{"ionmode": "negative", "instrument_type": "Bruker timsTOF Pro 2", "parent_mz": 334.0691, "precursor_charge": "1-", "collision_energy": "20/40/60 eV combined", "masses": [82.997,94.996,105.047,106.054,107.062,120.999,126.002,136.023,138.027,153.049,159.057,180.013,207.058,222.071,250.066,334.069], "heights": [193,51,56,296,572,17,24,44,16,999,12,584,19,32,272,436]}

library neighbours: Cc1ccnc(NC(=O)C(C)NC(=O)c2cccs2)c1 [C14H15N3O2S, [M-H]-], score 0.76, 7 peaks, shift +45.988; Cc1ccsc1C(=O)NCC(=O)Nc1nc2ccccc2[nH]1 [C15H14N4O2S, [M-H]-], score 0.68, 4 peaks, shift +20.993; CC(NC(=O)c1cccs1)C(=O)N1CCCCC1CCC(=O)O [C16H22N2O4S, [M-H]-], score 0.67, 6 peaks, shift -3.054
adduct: [M-H]-
formula: C15H17N3O2S2
fragments: 180.013 C8H6NO2S-; 153.049 C7H9N2S-; 107.062 C6H7N2-
smiles: N(C(=O)c1cccs1)C(C)C(=O)Nc1cc(CSC)ccn1
